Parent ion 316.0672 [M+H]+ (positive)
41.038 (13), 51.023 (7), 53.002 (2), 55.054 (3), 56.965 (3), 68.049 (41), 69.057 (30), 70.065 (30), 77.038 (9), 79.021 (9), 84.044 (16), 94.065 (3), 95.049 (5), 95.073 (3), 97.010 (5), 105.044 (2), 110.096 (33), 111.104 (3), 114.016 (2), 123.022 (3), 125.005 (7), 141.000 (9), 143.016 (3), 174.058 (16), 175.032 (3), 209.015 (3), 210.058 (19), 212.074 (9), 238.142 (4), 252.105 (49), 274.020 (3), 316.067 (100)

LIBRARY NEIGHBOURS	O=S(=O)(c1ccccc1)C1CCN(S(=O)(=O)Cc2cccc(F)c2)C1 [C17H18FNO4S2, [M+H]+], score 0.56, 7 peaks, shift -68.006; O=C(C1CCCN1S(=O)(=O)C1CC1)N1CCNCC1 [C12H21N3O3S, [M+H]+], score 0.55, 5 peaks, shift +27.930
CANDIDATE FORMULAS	C13H17NO4S2 (+0.1 ppm), C9H14FNO10 (-0.8 ppm), C11H17ClF2NO3P (-1.1 ppm), C10H15F2NO6S (+3.5 ppm), C12H12F2N3O3P (+4.7 ppm); 28 CHNOPSFCl formulas within 5 ppm
FORMULA	C13H17NO4S2
FRAGMENTS	210.058 C10H12NO2S+; 174.058 C7H12NO2S+; 141.000 C6H5O2S+; 79.021 C2H7OS+; 70.065 C4H8N+; 69.057 C4H7N+; 68.049 C4H6N+; 41.038 C3H5+
GROUPS	sulfone; sulfonamide; benzene ring; pyrrolidine
SMILES	O=S(=O)(c1ccccc1)C1CCN(S(=O)(=O)C2CC2)C1
INSTRUMENT	Orbitrap ID-X, MSn scans merged into one pseudo-MS2
COLLISION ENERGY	stepped or merged NCE 20/30/40/60
